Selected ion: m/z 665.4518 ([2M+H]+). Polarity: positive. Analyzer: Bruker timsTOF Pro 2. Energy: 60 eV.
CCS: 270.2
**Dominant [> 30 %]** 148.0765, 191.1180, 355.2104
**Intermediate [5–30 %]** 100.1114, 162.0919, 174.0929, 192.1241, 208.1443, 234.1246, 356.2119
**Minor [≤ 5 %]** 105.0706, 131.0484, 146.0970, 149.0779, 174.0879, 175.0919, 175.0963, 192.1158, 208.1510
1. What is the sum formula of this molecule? C18H28N4O2
2. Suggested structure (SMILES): CC(N)c1ccc(C(=O)NCCNC(=O)NC2CCCCC2)cc1
